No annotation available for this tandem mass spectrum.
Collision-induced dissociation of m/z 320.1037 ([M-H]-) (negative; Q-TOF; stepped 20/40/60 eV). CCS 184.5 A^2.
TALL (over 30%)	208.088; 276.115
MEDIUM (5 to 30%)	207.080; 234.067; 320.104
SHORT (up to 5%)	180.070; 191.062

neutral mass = 321.1113
precursor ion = C18H14N3O3-
fragments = 276.115 C17H14N3O-; 234.067 C14H8N3O-; 208.088 C13H10N3-
neutral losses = CO2 (carbon dioxide) to 276.115
formula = C18H15N3O3
rdbe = 13
groups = carboxylic acid; amide; benzene ring; imidazole
smiles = c1ccc(NC(=O)C2(C(=O)O)CC2)cc1-c1nc2ccccc2[nH]1
